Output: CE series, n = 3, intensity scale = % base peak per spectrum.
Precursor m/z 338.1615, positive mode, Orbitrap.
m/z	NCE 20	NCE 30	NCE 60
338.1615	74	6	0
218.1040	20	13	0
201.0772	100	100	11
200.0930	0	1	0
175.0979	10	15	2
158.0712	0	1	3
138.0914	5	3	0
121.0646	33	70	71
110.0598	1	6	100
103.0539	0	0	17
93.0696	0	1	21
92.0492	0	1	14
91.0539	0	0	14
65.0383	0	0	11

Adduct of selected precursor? [M+H]+. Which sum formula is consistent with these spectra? C18H19N5O2. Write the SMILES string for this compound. O=C(NCCc1ccc(O)cc1)Nc1ccn(Cc2ccccn2)n1.
